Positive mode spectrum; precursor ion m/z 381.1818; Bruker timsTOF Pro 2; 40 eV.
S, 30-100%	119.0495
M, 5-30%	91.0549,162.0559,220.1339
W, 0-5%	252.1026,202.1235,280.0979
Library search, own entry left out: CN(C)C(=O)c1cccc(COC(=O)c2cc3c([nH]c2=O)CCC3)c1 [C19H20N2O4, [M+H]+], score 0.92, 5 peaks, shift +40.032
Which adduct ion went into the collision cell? [M+H]+
MolecularFormula: C22H24N2O4
Tentative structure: C1CCCN(C(=O)c2cccc(COC(=O)c3cc4c([nH]c3=O)CCC4)c2)C1
